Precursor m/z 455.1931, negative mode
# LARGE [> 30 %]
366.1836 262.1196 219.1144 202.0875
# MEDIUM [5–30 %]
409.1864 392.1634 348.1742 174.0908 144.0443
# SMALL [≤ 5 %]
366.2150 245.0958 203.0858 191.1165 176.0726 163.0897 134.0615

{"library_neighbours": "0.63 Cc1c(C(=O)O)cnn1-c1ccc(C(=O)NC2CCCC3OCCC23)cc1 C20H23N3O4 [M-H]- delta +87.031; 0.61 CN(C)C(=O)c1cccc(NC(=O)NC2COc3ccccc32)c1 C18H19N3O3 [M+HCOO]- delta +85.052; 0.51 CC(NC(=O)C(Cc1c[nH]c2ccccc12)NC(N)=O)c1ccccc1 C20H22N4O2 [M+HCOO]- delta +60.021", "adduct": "[M+HCOO]-", "candidate_formulas": "C22H26N4O4 (-1.2 ppm), C16H35N4O2PS2 (+2.4 ppm), C15H28F2N6O3S (+9.1 ppm); 102 CHNOPSFCl formulas within 10 ppm", "formula": "C22H26N4O4", "smiles": "CCC1Oc2cc(C(C)NC(=O)NCc3ccc(CC(N)=O)cc3)ccc2NC1=O", "name": "2-{4-[({[1-(2-ethyl-3-oxo-3,4-dihydro-2H-1,4-benzoxazin-7-yl)ethyl]carbamoyl}amino)methyl]phenyl}acetamide", "instrument": "Bruker timsTOF Pro 2", "collision_energy": "40 eV", "ccs": "258.1"}
